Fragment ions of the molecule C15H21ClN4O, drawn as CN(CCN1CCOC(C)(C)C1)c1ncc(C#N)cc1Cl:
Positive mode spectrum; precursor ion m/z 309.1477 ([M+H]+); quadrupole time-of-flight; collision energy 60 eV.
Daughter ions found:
low abundance [below 5%]: 117.045	126.011	139.006	142.124	144.056	151.006	152.014	154.020	158.072	168.033
less abundant [5-30%]: 136.991	153.021	166.017	194.048
abundant [above 30% of base peak]: 178.017
CCS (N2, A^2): 172.9
